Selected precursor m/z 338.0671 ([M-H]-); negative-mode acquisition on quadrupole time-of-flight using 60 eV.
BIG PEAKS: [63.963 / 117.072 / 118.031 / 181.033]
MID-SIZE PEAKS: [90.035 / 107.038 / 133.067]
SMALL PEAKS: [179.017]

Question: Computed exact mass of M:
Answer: 339.0741
Question: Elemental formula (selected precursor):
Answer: C16H14F2NO3S-
Question: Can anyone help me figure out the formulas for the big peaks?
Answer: 181.033 C9H9O2S-, 107.038 C6H5NO-, 90.035 C6H4N-, 63.963 O2S-
Question: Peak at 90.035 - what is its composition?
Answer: C6H4N-
Question: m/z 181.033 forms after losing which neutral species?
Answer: C7H5F2NO
Question: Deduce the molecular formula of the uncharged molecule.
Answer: C16H15F2NO3S
Question: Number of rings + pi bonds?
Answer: 9
Question: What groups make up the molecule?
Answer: aniline nitrogen; sulfonamide; benzene ring
Question: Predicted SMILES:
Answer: O=S(=O)(Nc1ccccc1OC(F)F)c1ccc2c(c1)CCC2
